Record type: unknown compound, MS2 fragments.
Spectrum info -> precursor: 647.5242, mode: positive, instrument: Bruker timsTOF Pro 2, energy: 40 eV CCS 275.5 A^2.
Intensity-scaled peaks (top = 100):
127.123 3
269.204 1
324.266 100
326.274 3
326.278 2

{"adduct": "[2M+H]+", "neutral_mass": "323.2573", "precursor_ion": "C36H67N6O4+", "fragments": "324.266 C18H34N3O2+", "formula": "C18H33N3O2", "rdbe": "4", "groups": "tertiary amine; urea; piperidine", "smiles": "CC(C)(C)OC1CC(CCNC(=O)N2CCN3CCC2CC3)C1", "name": "N-{2-[3-(tert-butoxy)cyclobutyl]ethyl}-1,4-diazabicyclo[3.2.2]nonane-4-carboxamide"}
